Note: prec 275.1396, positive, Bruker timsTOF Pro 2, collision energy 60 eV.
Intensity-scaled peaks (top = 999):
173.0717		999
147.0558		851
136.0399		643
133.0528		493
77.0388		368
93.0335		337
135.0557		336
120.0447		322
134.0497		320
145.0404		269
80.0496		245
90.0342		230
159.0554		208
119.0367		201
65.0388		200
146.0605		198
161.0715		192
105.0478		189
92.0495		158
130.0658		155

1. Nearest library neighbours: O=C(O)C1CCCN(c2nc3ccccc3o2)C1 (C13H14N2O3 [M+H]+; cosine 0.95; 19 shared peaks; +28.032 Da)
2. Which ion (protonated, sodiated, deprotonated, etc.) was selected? [M+H]+
3. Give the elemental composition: C15H18N2O3
4. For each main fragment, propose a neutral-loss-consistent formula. 173.0717 C10H9N2O+; 147.0558 C8H7N2O+; 135.0557 C7H7N2O+; 93.0335 C6H5O+; 77.0388 C6H5+
5. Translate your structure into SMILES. CCOC(=O)C1CCCN(c2nc3ccccc3o2)C1
